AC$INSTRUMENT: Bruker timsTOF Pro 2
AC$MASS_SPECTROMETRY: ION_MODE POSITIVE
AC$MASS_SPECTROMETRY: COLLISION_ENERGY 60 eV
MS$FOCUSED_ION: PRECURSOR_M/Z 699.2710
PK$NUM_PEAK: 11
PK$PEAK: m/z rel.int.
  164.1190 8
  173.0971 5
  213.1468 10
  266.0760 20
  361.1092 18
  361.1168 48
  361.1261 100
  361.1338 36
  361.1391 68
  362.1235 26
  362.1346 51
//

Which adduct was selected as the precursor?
[2M+Na]+
Give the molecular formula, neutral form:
C15H22N4O3S
Connectivity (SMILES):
C(C)(C)c1nc2n(n1)CCCC2NS(=O)(=O)c1cc(C)oc1C
